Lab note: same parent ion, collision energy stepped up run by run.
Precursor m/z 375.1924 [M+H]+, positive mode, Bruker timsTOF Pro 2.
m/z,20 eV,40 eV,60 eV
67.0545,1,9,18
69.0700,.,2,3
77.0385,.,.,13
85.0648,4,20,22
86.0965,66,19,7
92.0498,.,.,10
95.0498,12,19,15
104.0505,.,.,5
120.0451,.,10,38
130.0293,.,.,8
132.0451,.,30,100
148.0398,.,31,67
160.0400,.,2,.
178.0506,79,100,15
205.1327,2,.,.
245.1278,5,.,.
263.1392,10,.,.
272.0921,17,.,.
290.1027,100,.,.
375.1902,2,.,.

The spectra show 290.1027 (C15H16NO5+) as the strongest signal at low energy, with 132.0451 (C8H6NO+) taking its place at high energy.
- Identify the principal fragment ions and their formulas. 290.1027 C15H16NO5+, 272.0921 C15H14NO4+, 263.1392 C14H19N2O3+, 178.0506 C9H8NO3+, 148.0398 C8H6NO2+, 132.0451 C8H6NO+, 120.0451 C7H6NO+, 95.0498 C6H7O+
- State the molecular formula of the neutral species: C20H26N2O5
- SMILES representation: O=C(COC(=O)C1(O)CCCC1)Nc1ccccc1C(=O)NC1CCCC1
- Compound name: {[2-(cyclopentylcarbamoyl)phenyl]carbamoyl}methyl 1-hydroxycyclopentane-1-carboxylate
